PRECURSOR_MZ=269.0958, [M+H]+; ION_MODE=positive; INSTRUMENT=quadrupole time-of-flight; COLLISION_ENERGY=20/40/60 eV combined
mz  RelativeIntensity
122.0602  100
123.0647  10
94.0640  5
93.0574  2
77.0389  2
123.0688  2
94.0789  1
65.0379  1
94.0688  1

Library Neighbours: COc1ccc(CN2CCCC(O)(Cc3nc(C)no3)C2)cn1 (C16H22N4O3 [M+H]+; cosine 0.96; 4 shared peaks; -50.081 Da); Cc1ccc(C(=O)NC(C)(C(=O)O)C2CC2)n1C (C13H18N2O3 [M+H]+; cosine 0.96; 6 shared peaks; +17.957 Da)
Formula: C12H16N2O3S
Smiles: Cc1ccc(C(=O)NC2(C(=O)O)CCSC2)n1C
